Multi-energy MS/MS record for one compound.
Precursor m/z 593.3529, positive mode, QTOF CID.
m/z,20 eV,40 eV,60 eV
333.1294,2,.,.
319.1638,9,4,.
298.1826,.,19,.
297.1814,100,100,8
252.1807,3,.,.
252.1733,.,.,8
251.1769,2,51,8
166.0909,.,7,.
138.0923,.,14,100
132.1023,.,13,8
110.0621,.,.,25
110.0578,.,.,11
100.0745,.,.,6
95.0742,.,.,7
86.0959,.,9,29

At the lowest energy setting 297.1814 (C15H25N2O4+) is the base peak; at the highest, 138.0923 (C8H12NO+) is.
{"adduct": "[2M+H]+", "fragments": "297.1814 C15H25N2O4+, 251.1769 C14H23N2O2+, 138.0923 C8H12NO+, 132.1023 C6H14NO2+, 86.0959 C5H12N+", "formula": "C15H24N2O4", "smiles": "CCC(C)C(NC(=O)C(C)Cc1c(C)noc1C)C(=O)O"}
